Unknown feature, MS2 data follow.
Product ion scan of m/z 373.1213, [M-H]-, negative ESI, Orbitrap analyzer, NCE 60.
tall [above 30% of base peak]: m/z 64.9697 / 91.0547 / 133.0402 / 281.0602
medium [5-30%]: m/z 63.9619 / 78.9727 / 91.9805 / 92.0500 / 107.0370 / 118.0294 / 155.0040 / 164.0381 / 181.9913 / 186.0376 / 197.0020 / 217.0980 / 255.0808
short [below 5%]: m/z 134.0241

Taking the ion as [M-H]-, the neutral mass is 373.1213 + 1.0073 = 374.1286 Da.
55 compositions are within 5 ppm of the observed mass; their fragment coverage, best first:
C19H22N2O4S -3.9 ppm, 98%
C17H21F3N2O2S +2.7 ppm, 91%
C15H18N8O2S +3.3 ppm, 89%
C12H19FN8O3S +0.2 ppm, 81%
The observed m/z 181.9913 matches C7H4NO3S-, which is contained in C19H22N2O4S and absent from C17H21F3N2O2S.
In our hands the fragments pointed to C19H22N2O4S: -3.9 ppm, RDBE 10.
The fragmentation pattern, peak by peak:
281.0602 C12H13N2O4S-, loss of toluene (C7H8)
181.9913 C7H4NO3S-, loss of C12H17NO
92.0500 C6H6N-, loss of C13H15NO4S
91.0547 C7H7-, loss of C12H14N2O4S
78.9727 HNO2S-, loss of C19H20NO2
64.9697 HO2S-, loss of C19H20N2O2
63.9619 O2S-, loss of C19H21N2O2
Suggested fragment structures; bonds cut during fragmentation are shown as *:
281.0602 *C(=O)Nc1ccc(S(=O)(=O)NCC2CCCO2)cc1
181.9913 *C(=O)Nc1ccc(S(*)(=O)=O)cc1
92.0500 *Nc1ccc(*)cc1
91.0547 *Cc1ccccc1
Structure: C1CCOC1CNS(=O)(=O)c1ccc(NC(=O)Cc2ccccc2)cc1 (C19H22N2O4S).
